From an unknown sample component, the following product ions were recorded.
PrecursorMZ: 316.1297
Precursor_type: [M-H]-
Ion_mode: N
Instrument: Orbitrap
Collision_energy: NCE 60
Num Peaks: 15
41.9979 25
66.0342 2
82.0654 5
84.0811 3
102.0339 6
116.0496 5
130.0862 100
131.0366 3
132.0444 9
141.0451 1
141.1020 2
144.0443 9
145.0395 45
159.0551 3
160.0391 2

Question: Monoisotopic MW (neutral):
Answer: 317.1376
Question: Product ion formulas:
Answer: 145.0395 C8H5N2O-, 130.0862 C6H12NO2-, 41.9979 CNO-
Question: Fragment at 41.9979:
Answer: CNO-
Question: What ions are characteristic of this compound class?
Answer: 41.9979 = cyanate
Question: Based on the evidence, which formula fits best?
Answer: C16H19N3O4
Question: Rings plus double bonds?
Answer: 9
Question: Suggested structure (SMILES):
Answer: CC(C)CC(NC(=O)Cn1ncc2ccccc2c1=O)C(=O)O
